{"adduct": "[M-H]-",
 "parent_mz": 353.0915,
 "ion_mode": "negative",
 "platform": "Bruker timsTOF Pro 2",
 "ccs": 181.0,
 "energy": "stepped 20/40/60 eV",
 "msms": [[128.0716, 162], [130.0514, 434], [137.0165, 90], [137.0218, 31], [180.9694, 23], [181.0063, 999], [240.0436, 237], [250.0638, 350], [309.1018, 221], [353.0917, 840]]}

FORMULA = C16H19ClN2O5
SMILES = CC(=O)NC(CC(=O)N1CCOCC1C(=O)O)c1ccc(Cl)cc1
